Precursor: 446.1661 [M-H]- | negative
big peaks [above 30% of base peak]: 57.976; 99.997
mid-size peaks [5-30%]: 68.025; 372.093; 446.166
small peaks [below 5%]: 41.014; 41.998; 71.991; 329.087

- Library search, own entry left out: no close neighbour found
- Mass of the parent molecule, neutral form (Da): 447.1740
- What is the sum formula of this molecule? C21H26FN5O3S
- What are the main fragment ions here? 41.998 CNO-
- Connectivity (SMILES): CC(C)(C)OC(=O)NC1CCN(C(c2cccc(F)c2)c2sc3ncnn3c2O)CC1
- Instrument: Orbitrap ID-X, MSn scans merged into one pseudo-MS2
- Collision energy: NCE 20/30/40/60 merged
